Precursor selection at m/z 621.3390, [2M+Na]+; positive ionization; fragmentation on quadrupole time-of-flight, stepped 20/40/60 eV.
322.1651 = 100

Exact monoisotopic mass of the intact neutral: 299.1746
Neutral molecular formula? C16H21N5O
What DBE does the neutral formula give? 9
